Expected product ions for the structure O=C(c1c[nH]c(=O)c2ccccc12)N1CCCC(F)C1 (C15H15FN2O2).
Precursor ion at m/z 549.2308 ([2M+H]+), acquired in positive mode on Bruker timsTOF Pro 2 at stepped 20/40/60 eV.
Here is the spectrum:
Large (> 30 %) | 275.1194
Medium (5–30 %) | 172.0398
Small (≤ 5 %) | 84.0814	130.0663
